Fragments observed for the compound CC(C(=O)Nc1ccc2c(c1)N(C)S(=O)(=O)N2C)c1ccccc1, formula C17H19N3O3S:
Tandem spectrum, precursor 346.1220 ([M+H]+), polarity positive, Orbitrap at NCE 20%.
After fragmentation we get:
**High, above 30% of base peak** 346.1213
**Mid, 5-30%** 282.1600 121.0754 214.0638 105.0693 150.1020
**Low, below 5%** 267.1357 314.0963
